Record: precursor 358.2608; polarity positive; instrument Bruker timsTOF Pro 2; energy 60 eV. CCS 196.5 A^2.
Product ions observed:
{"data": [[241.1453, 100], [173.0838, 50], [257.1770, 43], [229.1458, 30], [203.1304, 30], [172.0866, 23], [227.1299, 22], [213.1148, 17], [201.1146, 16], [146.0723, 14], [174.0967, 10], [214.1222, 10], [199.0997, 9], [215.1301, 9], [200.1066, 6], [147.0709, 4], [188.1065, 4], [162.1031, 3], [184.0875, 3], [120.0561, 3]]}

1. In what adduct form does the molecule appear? [M+H]+
2. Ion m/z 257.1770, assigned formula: C15H21N4+
3. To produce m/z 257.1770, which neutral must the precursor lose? C5H11NO
4. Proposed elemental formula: C20H31N5O
5. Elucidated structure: CC(C)(C)c1cc2c(N3CCCC(NC4CCOCC4)C3)nccn2n1
6. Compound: 1-{2-tert-butylpyrazolo[1,5-a]pyrazin-4-yl}-N-(oxan-4-yl)piperidin-3-amine
